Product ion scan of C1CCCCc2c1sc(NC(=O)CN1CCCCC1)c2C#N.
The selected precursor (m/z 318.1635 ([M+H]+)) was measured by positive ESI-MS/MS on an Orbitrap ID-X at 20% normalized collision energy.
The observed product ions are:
<mz_values>318.1635 98.0960 180.9840</mz_values>
<intensity_values>100 27 2</intensity_values>
